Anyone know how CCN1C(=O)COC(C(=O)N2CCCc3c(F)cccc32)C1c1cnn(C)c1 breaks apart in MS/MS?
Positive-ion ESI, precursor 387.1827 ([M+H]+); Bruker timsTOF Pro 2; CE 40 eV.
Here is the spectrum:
mz:95.0612 ab:284
mz:109.0771 ab:50
mz:215.0619 ab:90
mz:216.0825 ab:418
mz:232.0773 ab:379
mz:243.0932 ab:282
mz:253.0773 ab:45
mz:255.0927 ab:90
mz:256.0897 ab:99
mz:257.1054 ab:117
mz:269.0970 ab:44
mz:284.1200 ab:999
